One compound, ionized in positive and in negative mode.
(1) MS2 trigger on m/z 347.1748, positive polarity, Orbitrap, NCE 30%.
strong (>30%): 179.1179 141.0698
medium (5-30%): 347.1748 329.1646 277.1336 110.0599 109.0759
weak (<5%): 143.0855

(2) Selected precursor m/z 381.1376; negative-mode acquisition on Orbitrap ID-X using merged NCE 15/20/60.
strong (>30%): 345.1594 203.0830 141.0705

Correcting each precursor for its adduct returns 346.1675 from 347.1748 as [M+H]+; 346.1682 from 381.1376 as [M+Cl]-.
Empirical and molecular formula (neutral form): C22H22N2O2
Peak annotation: from the [M+H]+ precursor, 329.1646 C22H21N2O+, 277.1336 C18H17N2O+, 179.1179 C10H15N2O+, 141.0698 C11H9+, 109.0759 C6H9N2+
Molecular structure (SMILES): CC(C)C(=O)Nc1cccc(NC(=O)Cc2cccc3ccccc23)c1
